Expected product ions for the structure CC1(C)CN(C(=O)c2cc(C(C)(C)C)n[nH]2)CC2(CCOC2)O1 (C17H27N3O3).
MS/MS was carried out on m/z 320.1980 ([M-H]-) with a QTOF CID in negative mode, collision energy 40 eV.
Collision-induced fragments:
- DOMINANT (30-100%): 123.092 [C7H11N2-]
- INTERMEDIATE (5-30%): 150.079 [C8H10N2O-],167.082,216.150 [C13H18N3-],220.145 [C12H18N3O-]
- MINOR (0-5%): 205.135 [C12H17N2O-],234.161 [C13H20N3O-]
CCS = 207.8
